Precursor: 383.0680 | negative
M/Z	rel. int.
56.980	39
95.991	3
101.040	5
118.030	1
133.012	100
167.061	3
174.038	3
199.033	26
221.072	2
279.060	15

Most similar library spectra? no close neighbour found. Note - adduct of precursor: [M-H]-. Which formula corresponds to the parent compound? C17H15F3N2O3S. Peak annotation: 279.060 C16H11N2OS-; 199.033 C11H7N2S-. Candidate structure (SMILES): Cc1nc(-c2ccccc2)c(C(=O)N2CC(C(=O)O)C(C(F)(F)F)C2)s1. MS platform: Orbitrap ID-X, MSn scans merged into one pseudo-MS2. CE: NCE 20/30/40/60 merged.
